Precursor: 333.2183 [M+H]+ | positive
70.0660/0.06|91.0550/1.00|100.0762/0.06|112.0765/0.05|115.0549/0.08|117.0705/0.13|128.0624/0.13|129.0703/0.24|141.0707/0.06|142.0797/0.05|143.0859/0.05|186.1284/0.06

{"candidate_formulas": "C19H28N2O3 (+3.1 ppm), C17H30F2N2S (+3.8 ppm), C17H25FN6 (-4.4 ppm); 19 CHNOPSFCl formulas within 10 ppm", "formula": "C19H28N2O3", "diagnostic_ions": "100.0762 = methylene-morpholinium; 91.0550 = benzyl/tropylium; 70.0660 = pyrrolinium (proline/pyrrolidine immonium)", "name": "3-[2-benzyl-2-(hydroxymethyl)pyrrolidin-1-yl]-1-(morpholin-4-yl)propan-1-one", "smiles": "C1CN(C(=O)CCN2CCCC2(CO)Cc2ccccc2)CCO1", "instrument": "Bruker timsTOF Pro 2", "collision_energy": "60 eV", "ccs": "182.9"}
